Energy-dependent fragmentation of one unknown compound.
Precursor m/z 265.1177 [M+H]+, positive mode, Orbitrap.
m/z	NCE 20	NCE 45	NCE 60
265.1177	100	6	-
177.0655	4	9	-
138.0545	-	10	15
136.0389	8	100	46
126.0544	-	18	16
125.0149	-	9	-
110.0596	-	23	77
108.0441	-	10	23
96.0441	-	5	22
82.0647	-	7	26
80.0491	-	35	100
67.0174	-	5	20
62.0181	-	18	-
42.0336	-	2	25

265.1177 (C13H17N2O4+) rules the low-energy spectrum, and 80.0491 (C5H6N+) rules the high-energy one.
formula: C13H16N2O4
smiles: Cn1ccc(C(=O)N2CCC(C(=O)O)CC2)cc1=O
